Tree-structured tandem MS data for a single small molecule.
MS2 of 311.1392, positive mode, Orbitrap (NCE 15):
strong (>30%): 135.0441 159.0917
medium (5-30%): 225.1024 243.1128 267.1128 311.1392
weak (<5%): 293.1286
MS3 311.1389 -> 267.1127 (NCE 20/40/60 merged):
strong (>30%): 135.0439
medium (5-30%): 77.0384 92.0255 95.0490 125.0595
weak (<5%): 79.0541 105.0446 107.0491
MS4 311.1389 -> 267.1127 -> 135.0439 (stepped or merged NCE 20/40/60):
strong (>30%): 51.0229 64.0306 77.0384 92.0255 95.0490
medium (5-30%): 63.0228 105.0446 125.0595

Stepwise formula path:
C18H19N2O3+ -(C2H4O)-> C16H15N2O2+ -(C8H8N2)-> C8H7O2+
1. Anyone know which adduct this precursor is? [M+H]+
2. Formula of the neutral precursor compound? C18H18N2O3
3. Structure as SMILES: COc1cccc(C(=O)N2c3ccccc3NC(=O)CC2C)c1
